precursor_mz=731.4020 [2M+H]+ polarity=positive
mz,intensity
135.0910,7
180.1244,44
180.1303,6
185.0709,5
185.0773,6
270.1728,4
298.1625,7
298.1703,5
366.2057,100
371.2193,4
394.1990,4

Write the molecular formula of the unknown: C19H23N7O. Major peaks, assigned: 366.2057 C19H24N7O+; 185.0709 C11H9N2O+; 180.1244 C8H14N5+. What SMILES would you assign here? Cn1[nH]c(C2CCN(C(=O)c3ccc(Cn4cccn4)cc3)CC2)nc1=N. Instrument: Bruker timsTOF Pro 2. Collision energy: 20/40/60 eV combined. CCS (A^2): 269.2.
